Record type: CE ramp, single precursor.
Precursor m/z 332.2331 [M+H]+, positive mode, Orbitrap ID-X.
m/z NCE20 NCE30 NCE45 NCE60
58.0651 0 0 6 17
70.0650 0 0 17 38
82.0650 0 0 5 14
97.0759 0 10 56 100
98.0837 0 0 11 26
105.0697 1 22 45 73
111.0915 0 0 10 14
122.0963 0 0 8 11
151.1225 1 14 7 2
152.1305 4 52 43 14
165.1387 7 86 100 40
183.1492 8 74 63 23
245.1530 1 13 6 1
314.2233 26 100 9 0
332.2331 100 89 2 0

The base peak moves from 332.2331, C19H30N3O2+, at the lowest energy to 97.0759, C5H9N2+, at the highest.
Question: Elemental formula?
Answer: C19H29N3O2
Question: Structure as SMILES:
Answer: Cc1ccc(CNC(=O)CN2CCN(CC(O)C3CC3)CC2)cc1
